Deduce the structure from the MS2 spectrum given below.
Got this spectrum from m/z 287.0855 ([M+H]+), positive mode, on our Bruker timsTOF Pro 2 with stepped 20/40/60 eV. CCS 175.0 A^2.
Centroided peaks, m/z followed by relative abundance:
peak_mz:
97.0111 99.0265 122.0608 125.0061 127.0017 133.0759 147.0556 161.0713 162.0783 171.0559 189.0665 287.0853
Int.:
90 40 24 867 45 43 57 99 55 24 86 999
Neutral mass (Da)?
286.0776
Looking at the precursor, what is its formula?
C15H15N2O2S+
Peak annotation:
189.0665 C10H9N2O2+; 161.0713 C9H9N2O+; 147.0556 C8H7N2O+; 125.0061 C6H5OS+; 97.0111 C5H5S+
Fragment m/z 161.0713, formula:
C9H9N2O+
Q: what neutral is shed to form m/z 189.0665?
C5H6S
Formula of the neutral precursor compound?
C15H14N2O2S
RDB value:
10
What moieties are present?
amide, lactam, benzene ring, thiophene
Deduced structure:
Cc1ccsc1C(=O)Nc1ccc2c(c1)CCC(=O)N2
